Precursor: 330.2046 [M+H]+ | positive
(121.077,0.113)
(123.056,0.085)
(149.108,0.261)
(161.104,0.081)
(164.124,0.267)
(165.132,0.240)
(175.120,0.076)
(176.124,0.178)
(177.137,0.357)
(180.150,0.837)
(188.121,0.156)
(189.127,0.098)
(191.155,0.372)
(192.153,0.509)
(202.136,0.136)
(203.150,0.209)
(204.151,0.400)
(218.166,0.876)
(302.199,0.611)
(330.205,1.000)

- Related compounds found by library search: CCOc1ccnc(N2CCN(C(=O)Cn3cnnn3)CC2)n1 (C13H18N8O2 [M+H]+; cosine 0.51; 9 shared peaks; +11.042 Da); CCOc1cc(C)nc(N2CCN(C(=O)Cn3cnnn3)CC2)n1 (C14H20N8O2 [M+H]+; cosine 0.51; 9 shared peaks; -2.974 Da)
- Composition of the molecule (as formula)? C16H23N7O
- Major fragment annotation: 218.166 C13H20N3+; 204.151 C12H18N3+; 202.136 C12H16N3+; 191.155 C12H19N2+; 180.150 C10H18N3+; 149.108 C9H13N2+; 121.077 C7H9N2+
- Candidate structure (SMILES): CC(C)c1cc(N2CC(n3cc(C(N)=O)nn3)C2)nc(C(C)C)n1
- Instrument: Bruker timsTOF Pro 2
- Energy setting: 20/40/60 eV combined
- Collision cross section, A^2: 191.8
